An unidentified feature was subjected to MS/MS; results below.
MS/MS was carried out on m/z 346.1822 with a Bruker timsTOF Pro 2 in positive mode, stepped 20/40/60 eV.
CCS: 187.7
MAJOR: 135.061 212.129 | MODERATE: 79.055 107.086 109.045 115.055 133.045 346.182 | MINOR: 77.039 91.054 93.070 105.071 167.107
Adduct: [M+H]+
Neutral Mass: 345.1740
Precursor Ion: C20H25FNO3+
Fragments: 212.129 C11H18NO3+; 135.061 C9H8F+; 107.086 C8H11+
Formula: C20H24FNO3
Rdbe: 9
Groups: ester; amide; methoxy; benzene ring; aryl fluoride
Smiles: COC(=O)C12CCC(C(=O)NC3CCc4ccc(F)cc43)(CC1)CC2
